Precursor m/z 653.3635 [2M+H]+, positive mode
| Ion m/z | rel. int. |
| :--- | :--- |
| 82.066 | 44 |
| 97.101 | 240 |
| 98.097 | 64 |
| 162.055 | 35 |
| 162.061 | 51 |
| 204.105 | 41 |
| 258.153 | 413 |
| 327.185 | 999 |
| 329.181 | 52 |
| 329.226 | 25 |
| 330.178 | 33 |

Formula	C15H26N4O2S
Fragments	327.185 C15H27N4O2S+, 204.105 C9H18NO2S+, 98.097 C6H12N+, 97.101 C7H13+, 82.066 C5H8N+
Rdbe	5
Smiles	O=S(=O)(CCC1CCCC1)N1CCCC(Cn2cncn2)C1
Instrument	Bruker timsTOF Pro 2
Collision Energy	60 eV
Ccs	249.8
